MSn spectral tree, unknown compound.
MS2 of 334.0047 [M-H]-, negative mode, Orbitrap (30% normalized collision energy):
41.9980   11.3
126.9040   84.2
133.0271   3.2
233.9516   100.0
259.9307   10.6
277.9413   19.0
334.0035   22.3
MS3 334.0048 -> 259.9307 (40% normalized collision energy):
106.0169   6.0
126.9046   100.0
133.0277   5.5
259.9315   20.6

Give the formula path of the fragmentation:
C10H13IN3O2- -(C4H10O)-> C6H3IN3O-
- Which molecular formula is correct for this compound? C10H14IN3O2
- Output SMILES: CC(C)(C)OC(=O)N1Cc2[nH]nc(I)c2C1
